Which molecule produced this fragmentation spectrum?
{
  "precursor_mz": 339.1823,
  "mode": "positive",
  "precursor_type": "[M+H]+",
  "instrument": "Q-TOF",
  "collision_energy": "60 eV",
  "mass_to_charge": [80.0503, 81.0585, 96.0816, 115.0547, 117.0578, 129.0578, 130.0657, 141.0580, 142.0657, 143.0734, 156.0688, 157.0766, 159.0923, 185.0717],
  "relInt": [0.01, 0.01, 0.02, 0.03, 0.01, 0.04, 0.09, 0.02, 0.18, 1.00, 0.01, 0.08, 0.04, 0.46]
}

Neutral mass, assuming [M+H]+: 339.1823 - 1.0073 = 338.1750 Da.
Within 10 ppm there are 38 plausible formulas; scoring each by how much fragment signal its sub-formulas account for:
C19H22N4O2 +2.2 ppm, 98%
C9H23FN10OS -3.2 ppm, 92%
C9H20F2N10O2 +3.4 ppm, 92%
C12H19FN10O +6.8 ppm, 98%
Result: C19H22N4O2 (+2.2 ppm, RDBE 11). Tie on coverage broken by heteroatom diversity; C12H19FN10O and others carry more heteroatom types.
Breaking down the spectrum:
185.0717 C11H9N2O+, loss of C8H14N2O
159.0923 C10H11N2+, loss of C9H12N2O2
157.0766 C10H9N2+, loss of C9H14N2O2
143.0734 C10H9N+, loss of C9H14N3O2
142.0657 C10H8N+, loss of C9H15N3O2
130.0657 C9H8N+, loss of C10H15N3O2
129.0578 C9H7N+, loss of C10H16N3O2
Portions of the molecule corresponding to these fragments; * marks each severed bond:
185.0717 *C(=O)NCc1ccc2ncccc2c1
159.0923 *NCc1ccc2ncccc2c1
157.0766 *NCc1ccc2ncccc2c1
143.0734 *Cc1ccc2ncccc2c1
Identity: 3-[1-(3,5-dimethyl-1,2-oxazol-4-yl)propyl]-1-[(quinolin-6-yl)methyl]urea, C19H22N4O2, structure CCC(NC(=O)NCc1ccc2ncccc2c1)c1c(C)noc1C.
